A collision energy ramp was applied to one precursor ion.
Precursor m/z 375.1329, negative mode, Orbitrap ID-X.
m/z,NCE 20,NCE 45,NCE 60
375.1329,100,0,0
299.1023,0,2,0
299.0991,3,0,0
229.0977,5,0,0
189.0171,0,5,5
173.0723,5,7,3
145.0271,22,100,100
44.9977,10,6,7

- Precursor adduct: [M-H]-
- Fragmentation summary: 145.0271 C7H4F3-
- what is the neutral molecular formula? C20H19F3N2O2
- Output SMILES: C(F)(F)(F)c1ccccc1C(=O)Nc1ccc(N2CCCCC2=O)c(C)c1
- Exam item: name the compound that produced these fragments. N-[3-methyl-4-(2-oxopiperidin-1-yl)phenyl]-2-(trifluoromethyl)benzamide
